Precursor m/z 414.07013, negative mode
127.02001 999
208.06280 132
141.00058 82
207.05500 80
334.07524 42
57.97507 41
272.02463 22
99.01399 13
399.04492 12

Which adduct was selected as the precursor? [M-H]-. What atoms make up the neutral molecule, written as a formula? C18H17N5O3S2. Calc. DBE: 13. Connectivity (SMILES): CCc1nnc2sc(-c3ccc(OC)c(NS(=O)(=O)c4ccccc4)c3)nn12. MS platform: Orbitrap ID-X. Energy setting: NCE 45%.
